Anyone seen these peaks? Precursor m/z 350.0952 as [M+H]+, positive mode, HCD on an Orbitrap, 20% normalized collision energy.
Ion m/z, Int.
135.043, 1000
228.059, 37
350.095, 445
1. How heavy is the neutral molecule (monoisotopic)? 349.0885
2. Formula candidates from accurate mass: C12H25Cl2NO4S (-0.6 ppm), C11H11N9O5 (-1.1 ppm), C19H15N3O2S (-1.6 ppm), C14H18F2NO5P (-3.3 ppm); 49 CHNOPSFCl formulas within 5 ppm
3. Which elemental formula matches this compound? C19H15N3O2S
4. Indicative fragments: 135.043 = methylenedioxybenzyl or methoxybenzoyl
5. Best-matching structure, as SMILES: Cc1cc2nnc(SCc3ccc4c(c3)OCO4)n2c2ccccc12
